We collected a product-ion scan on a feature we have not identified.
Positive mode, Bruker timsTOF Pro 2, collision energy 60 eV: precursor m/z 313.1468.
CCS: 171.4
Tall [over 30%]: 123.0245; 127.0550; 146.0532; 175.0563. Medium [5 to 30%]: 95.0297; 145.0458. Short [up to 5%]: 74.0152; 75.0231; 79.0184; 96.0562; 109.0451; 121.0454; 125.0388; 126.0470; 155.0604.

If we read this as [M+H]+, the neutral should be 313.1468 - 1.0073 = 312.1395 Da.
For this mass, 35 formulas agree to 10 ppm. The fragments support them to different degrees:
C14H18F2N4O2 -0.8 ppm, 99%
C15H22FN2O2P -2.5 ppm, 99%
C17H17FN4O +2.8 ppm, 100%
C14H21FN4OS -8.0 ppm, 99%
Since C17H17FN4O explains more fragment intensity than any rival, it was chosen (+2.8 ppm, RDBE 11).
How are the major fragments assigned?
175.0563 C11H8FO+, loss of C6H10N4
146.0532 C10H7F+, loss of C7H11N4O
145.0458 C10H6F+, loss of C7H12N4O
95.0297 C6H4F+, loss of C11H14N4O
Best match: N-{[5-(4-fluorophenyl)furan-2-yl]methyl}-5H,6H,7H,8H-[1,2,4]triazolo[1,5-a]pyridin-6-amine (C17H17FN4O), SMILES Fc1ccc(-c2ccc(CNC3CCc4ncnn4C3)o2)cc1
